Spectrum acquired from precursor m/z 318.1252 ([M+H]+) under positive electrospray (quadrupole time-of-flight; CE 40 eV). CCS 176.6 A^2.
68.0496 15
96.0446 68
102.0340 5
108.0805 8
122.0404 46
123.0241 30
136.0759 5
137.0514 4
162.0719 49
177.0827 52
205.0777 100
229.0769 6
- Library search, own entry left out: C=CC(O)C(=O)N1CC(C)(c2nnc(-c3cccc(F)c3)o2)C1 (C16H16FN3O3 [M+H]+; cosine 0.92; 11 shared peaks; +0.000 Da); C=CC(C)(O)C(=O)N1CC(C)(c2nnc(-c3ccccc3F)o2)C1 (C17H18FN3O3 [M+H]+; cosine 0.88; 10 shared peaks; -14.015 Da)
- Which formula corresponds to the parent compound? C16H16FN3O3
- Output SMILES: C=CC(O)C(=O)N1CC(C)(c2nnc(-c3ccccc3F)o2)C1
- Proper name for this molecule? 1-{3-[5-(2-fluorophenyl)-1,3,4-oxadiazol-2-yl]-3-methylazetidin-1-yl}-2-hydroxybut-3-en-1-one
